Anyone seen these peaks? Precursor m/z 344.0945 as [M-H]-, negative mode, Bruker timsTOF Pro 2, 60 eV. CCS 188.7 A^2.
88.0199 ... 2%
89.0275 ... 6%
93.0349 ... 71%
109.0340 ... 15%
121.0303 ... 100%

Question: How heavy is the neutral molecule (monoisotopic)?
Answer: 345.1013
Question: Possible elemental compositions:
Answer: C11H16FN7O3S (-0.5 ppm), C18H16FNO5 (+1.5 ppm), C10H21ClFN5O3S (-5.8 ppm), C8H18Cl2FN9O (+6.5 ppm); 81 CHNOPSFCl formulas within 10 ppm
Question: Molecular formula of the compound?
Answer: C18H16FNO5
Question: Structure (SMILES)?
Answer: COC(=O)c1cc(NC(=O)Cc2ccc3c(c2)OCCO3)ccc1F
